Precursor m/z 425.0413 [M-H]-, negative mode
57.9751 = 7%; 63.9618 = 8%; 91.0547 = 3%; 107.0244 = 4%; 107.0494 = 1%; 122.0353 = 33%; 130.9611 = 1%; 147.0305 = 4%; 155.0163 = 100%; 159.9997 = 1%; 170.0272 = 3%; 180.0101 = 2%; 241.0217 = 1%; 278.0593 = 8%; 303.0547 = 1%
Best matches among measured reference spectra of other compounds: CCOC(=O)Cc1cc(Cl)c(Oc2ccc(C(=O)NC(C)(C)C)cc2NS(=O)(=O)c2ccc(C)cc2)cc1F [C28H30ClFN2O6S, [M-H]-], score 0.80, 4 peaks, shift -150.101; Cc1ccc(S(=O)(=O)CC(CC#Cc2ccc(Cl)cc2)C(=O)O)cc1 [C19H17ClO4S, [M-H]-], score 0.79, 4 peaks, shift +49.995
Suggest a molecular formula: C16H18N4O4S3
Please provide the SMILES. CCSc1nnc(NC(=O)C2CCC(=O)N2S(=O)(=O)c2ccc(C)cc2)s1
Exam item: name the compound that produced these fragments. N-[5-(ETHYLSULFANYL)-1,3,4-THIADIAZOL-2-YL]-1-(4-METHYLBENZENESULFONYL)-5-OXOPYRROLIDINE-2-CARBOXAMIDE
Instrument: Orbitrap ID-X
Energy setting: 60% (normalized)
